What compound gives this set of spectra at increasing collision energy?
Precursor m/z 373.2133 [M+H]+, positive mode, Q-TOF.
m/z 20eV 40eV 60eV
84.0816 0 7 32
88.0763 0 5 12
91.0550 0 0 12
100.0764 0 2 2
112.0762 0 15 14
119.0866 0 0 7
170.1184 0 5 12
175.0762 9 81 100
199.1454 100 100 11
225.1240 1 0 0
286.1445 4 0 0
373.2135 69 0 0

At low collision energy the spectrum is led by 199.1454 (C10H19N2O2+); at high energy, 175.0762 (C11H11O2+) takes over.
1. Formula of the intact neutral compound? C21H28N2O4
2. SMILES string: O=C(c1cc2c(cc1O)CCCC2)N1CCCC(C(=O)N2CCOCC2)C1
